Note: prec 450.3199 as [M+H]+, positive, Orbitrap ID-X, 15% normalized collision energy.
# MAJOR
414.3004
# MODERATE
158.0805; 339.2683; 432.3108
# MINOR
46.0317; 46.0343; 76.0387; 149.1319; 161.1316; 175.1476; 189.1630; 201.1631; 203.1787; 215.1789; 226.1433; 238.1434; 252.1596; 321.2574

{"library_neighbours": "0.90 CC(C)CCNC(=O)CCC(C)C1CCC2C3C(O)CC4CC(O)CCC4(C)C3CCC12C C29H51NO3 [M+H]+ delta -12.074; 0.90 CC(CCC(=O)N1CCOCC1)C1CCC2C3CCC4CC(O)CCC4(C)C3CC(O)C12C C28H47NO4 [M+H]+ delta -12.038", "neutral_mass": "449.3141", "formula": "C26H43NO5", "fragments": "432.3108 C26H42NO4+, 414.3004 C26H40NO3+, 339.2683 C24H35O+, 201.1631 C15H21+, 189.1630 C14H21+, 175.1476 C13H19+, 158.0805 C7H12NO3+, 76.0387 C2H6NO2+", "rdbe": "6", "class": "Lipids and lipid-like molecules > Steroids and steroid derivatives > Bile acids, alcohols and derivatives", "smiles": "CC(CCC(=O)NCC(=O)O)C1CCC2C3C(O)CC4CC(O)CCC4(C)C3CCC12C", "main_family": "Hominidae"}
